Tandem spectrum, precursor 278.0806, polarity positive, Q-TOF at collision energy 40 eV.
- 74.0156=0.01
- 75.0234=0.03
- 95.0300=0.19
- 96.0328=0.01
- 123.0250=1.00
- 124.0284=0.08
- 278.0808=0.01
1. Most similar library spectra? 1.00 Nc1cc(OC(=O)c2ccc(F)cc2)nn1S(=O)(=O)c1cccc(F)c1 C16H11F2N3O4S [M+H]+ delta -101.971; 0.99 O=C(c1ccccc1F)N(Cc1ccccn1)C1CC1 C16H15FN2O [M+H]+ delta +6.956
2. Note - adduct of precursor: [M+H]+
3. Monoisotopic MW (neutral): 277.0726
4. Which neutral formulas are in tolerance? C5H11F4N7S (+0.2 ppm), C8H13FN5O3P (-2.5 ppm), C12H11F4NO2 (+2.6 ppm), C12H14F3NOS (-5.4 ppm), C9H12FN3O6 (+8.3 ppm); 38 CHNOPSFCl formulas within 10 ppm
5. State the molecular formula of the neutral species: C12H11F4NO2
6. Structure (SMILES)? FC(F)(F)C1(O)CCN(C(=O)c2ccccc2F)C1
